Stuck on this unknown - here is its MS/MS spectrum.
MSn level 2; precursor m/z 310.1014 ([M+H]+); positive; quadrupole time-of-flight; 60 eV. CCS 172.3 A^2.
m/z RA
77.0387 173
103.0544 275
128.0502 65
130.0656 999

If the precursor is [M+H]+, then M = 310.1014 - 1.0073 = 309.0941 Da.
48 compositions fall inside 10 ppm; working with C17H15N3OS (+1.7 ppm; RDBE 12).
Interpretation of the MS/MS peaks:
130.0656 C9H8N+, loss of C8H8N2OS; indolylmethyl (quinolinium)
128.0502 C9H6N+, loss of C8H10N2OS
77.0387 C6H5+, loss of C11H11N3OS; phenyl
The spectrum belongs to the C17H15N3OS compound Cc1sc(NC(=O)Cc2c[nH]c3ccccc23)c(C#N)c1C.
